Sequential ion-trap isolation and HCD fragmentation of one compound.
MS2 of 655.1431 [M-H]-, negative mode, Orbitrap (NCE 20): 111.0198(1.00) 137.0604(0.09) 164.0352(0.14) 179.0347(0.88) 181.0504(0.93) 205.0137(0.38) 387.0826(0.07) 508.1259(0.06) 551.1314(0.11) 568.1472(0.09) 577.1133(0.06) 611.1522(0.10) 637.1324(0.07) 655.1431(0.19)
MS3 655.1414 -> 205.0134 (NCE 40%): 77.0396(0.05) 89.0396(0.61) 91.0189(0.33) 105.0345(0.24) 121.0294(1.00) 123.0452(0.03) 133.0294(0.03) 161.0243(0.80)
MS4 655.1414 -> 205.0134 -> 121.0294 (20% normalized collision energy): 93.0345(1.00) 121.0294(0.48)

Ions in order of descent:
C30H27N2O15- -(C20H22N2O10)-> C10H5O5- -(C3O3)-> C7H5O2-
FORMULA	C30H28N2O15
SMILES	C=C(Oc1cc(C(=O)OCC2OC(n3ccc(=O)[nH]c3=O)C(OC(C)=O)C2OC(=O)c2c(C)cc(O)cc2OC)ccc1O)C(=O)O
